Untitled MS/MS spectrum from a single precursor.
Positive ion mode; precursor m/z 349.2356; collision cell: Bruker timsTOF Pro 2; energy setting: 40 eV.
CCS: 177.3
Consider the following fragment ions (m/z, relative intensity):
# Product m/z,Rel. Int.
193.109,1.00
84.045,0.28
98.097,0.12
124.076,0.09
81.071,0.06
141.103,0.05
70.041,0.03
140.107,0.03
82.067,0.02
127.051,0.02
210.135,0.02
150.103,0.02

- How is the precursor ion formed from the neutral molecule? [M+H]+
- Calculate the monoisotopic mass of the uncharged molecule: 348.2274
- Assign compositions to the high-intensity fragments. 193.109 C9H13N4O+; 98.097 C6H12N+; 84.045 C4H6NO+
- what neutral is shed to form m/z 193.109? C8H16N2O
- Based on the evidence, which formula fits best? C17H28N6O2
- Double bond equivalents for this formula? 7
- Give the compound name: N-(1-tert-butyl-5-oxopyrrolidin-3-yl)-4-[(1H-1,2,4-triazol-1-yl)methyl]piperidine-1-carboxamide
- Output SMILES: CC(C)(C)N1CC(NC(=O)N2CCC(Cn3cncn3)CC2)CC1=O
